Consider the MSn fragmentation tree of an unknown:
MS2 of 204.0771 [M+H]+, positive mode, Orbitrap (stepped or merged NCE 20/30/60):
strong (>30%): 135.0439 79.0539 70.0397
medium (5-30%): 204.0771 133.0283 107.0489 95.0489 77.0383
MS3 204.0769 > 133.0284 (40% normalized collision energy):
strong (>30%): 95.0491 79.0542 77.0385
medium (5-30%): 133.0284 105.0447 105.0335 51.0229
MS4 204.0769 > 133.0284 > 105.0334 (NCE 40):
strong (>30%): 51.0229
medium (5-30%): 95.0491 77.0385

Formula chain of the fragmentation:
C10H10N3O2+ -(C2H5N3)-> C8H5O2+ -(CO)-> C7H5O+
Question: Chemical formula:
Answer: C10H9N3O2
Question: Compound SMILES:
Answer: C(=O)(O)c1ccccc1Cn1cncn1
